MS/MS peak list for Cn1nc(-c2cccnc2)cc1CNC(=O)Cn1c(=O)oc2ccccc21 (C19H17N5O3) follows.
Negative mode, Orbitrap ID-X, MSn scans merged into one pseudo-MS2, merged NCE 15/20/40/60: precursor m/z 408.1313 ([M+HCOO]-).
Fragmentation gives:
BIG PEAKS, > 30 %	148.0397 [C8H6NO2-] 120.0449 [C7H6NO-] 362.1242 [C19H16N5O3-]
MID-SIZE PEAKS, 5–30 %	93.0342 118.0294 [C7H4NO-] 134.0241 [C7H4NO2-] 92.0502 [C6H6N-]
SMALL PEAKS, ≤ 5 %	146.0480 90.0346 [C6H4N-] 170.0714 65.0394 144.0559
